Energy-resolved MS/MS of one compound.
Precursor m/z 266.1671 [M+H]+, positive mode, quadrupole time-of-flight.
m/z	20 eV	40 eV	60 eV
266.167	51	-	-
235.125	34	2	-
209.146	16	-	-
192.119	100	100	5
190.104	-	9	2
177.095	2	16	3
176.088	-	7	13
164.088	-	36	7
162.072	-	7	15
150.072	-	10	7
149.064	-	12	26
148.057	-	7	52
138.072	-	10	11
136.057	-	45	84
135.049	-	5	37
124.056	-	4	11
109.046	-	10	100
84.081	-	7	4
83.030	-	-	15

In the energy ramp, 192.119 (C12H15FN+) starts as the base peak and 109.046 (C7H6F+) ends as it.
Label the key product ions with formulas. 235.125 C13H16FN2O+, 209.146 C12H18FN2+, 192.119 C12H15FN+, 177.095 C11H12FN+, 176.088 C11H11FN+, 164.088 C10H11FN+, 162.072 C10H9FN+, 150.072 C9H9FN+. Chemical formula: C14H20FN3O. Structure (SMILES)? CNC(=O)NC1CCCN(c2ccc(F)cc2C)C1.
